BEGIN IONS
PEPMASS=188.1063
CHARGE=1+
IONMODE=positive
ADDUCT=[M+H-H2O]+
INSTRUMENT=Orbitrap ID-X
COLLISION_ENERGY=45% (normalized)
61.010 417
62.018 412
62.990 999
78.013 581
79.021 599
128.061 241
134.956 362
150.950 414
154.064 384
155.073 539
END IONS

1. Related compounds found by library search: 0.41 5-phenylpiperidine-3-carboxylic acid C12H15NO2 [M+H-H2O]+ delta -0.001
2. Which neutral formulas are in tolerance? C7H16ClN5 (+0.8 ppm), C12H15NO2 (-3.4 ppm), C5H12FN7O (+4.2 ppm)
3. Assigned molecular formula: C12H15NO2
4. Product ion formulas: 155.073 C11H9N+; 154.064 C11H8N+; 128.061 C10H8+
5. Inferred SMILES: C1CCN(c2ccc(C)cc2C(=O)O)C1
